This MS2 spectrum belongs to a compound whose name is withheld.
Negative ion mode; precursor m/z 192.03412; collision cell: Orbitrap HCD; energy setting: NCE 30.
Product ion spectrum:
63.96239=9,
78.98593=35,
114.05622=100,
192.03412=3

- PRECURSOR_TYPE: [M-H]-
- What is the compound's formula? C6H11NO4S
- Propose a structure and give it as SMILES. CS(=O)(=O)N1CCCC1C(=O)O
- Compound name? 1-(methylsulfonyl)pyrrolidine-2-carboxylic acid
